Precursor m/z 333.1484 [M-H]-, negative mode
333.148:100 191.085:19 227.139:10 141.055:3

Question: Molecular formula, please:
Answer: C14H26N2O5S
Question: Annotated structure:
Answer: CCCS(=O)(=O)N1CCN(C(=O)CC(C)(C)CC(=O)O)CC1
Question: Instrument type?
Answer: Orbitrap ID-X
Question: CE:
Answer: NCE 20
